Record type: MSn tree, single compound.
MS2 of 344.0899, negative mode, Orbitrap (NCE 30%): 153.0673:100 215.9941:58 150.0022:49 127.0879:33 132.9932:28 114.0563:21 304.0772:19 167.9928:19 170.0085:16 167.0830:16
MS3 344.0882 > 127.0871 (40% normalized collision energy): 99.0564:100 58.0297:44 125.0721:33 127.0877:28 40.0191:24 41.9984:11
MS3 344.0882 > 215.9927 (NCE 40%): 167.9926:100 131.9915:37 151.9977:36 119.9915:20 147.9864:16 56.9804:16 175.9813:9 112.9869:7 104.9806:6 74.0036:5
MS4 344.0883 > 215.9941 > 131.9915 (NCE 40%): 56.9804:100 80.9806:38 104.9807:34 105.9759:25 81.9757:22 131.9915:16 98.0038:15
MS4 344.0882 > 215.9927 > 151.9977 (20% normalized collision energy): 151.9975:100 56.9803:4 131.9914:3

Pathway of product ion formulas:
C14H16F2N3O3S- -(C8H5F2NO2S)-> C6H11N2O-
C14H16F2N3O3S- -(C6H12N2O)-> C8H4F2NO2S- -(CH2F2O2)-> C7H2NS-
Adduct: [M-H]-
Formula: C14H17F2N3O3S
Smiles: CNC(=O)C1CCCN1C(=O)CNC(=O)c1ccsc1C(F)F
